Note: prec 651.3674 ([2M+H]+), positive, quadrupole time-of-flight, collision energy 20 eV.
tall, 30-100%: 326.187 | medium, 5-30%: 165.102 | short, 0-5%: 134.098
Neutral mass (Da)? 325.1790. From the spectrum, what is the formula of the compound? C19H23N3O2. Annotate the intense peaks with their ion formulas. 326.187 C19H24N3O2+; 165.102 C9H13N2O+. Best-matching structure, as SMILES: CNC(=O)c1ccc(NC(=O)C(N)CCc2ccccc2)c(C)c1. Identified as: 4-[(2S)-2-amino-4-phenylbutanamido]-N,3-dimethylbenzamide.
